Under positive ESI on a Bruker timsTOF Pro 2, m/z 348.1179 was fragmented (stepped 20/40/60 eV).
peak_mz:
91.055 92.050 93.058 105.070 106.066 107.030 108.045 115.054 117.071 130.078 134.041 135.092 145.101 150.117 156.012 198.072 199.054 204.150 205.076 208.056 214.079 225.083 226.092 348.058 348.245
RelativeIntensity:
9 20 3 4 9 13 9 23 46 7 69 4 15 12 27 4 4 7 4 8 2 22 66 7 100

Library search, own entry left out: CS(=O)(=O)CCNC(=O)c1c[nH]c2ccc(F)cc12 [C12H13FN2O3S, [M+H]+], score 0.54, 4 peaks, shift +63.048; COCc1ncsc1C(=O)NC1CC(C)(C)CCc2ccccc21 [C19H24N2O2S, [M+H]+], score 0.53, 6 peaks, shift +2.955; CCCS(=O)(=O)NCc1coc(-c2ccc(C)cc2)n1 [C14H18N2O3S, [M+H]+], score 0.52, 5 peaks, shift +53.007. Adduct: [M+H]+. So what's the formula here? C17H18FN3O2S. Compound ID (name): 4-{[(5-cyano-2-fluorophenyl)methyl]amino}-N-(propan-2-yl)benzene-1-sulfonamide. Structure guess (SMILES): CC(C)NS(=O)(=O)c1ccc(NCc2cc(C#N)ccc2F)cc1.
